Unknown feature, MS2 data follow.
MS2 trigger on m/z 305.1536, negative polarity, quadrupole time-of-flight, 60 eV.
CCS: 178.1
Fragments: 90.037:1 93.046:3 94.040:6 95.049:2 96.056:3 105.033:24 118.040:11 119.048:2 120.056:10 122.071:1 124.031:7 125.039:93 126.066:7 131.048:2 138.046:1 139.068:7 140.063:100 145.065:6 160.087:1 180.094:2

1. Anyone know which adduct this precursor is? [M-H]-
2. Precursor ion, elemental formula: C14H18FN6O-
3. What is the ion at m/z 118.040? C6H4N3-
4. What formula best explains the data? C14H19FN6O
5. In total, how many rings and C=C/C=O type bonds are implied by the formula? 8
6. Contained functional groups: methoxy, aniline nitrogen, pyrimidine, aryl fluoride
7. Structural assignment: n1c(COC)nn2c1CCC(Nc1ncnc(CC)c1F)C2
8. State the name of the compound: 6-ethyl-5-fluoro-N-[2-(methoxymethyl)-5H,6H,7H,8H-[1,2,4]triazolo[1,5-a]pyridin-6-yl]pyrimidin-4-amine
